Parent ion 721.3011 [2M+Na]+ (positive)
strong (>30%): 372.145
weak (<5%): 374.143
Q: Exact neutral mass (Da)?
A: 349.1557
Q: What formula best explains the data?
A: C18H24ClN3O2
Q: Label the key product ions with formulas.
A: 372.145 C18H24ClN3NaO2+
Q: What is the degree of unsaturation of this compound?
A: 8
Q: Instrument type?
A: Bruker timsTOF Pro 2
Q: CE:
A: 40 eV
Q: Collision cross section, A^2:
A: 246.9
